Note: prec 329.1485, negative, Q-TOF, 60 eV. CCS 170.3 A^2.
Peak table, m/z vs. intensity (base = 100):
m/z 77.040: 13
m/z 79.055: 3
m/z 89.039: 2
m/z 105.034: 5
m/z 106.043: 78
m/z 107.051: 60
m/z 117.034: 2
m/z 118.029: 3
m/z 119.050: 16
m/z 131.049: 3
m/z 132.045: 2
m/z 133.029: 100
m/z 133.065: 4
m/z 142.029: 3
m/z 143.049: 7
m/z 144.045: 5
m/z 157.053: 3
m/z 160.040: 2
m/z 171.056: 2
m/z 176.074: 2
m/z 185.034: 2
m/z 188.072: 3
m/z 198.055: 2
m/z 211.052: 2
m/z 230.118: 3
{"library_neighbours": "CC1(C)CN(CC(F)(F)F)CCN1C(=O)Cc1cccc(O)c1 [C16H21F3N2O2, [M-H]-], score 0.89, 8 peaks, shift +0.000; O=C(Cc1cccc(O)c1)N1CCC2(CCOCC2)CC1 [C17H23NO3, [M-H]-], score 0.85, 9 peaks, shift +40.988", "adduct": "[M-H]-", "formula": "C16H21F3N2O2", "fragments": "133.029 C8H5O2-, 119.050 C8H7O-, 107.051 C7H7O-, 106.043 C7H6O-, 77.040 C6H5-", "smiles": "CC1CN(CC(F)(F)F)CCN(C(=O)Cc2cccc(O)c2)C1", "name": "2-(3-hydroxyphenyl)-1-[6-methyl-4-(2,2,2-trifluoroethyl)-1,4-diazepan-1-yl]ethan-1-one"}
